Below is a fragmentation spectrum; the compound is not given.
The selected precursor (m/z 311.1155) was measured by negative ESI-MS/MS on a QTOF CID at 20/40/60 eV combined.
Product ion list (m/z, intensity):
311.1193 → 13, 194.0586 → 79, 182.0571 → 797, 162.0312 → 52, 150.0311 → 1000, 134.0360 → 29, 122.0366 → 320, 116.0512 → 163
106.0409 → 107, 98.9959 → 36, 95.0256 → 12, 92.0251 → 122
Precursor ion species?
[M-H]-
Neutral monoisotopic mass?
312.1222
Formula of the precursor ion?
C16H15N4O3-
Exercise: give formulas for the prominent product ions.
194.0586 C8H8N3O3-; 182.0571 C7H8N3O3-; 162.0312 C7H4N3O2-; 150.0311 C6H4N3O2-; 122.0366 C5H4N3O-; 116.0512 C8H6N-; 106.0409 C5H4N3-; 92.0251 C4H2N3-
m/z 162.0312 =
C7H4N3O2-
Which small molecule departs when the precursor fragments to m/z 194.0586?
C8H7N
Anyone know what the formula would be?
C16H16N4O3
Note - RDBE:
11
Functional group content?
ester, amide, methoxy, benzene ring, indole, pyrazole
Deduced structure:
COC(=O)C(Cc1c[nH]c2ccccc12)NC(=O)c1cc[nH]n1
Compound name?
methyl 3-(1H-indol-3-yl)-2-[(1H-pyrazol-3-yl)formamido]propanoate
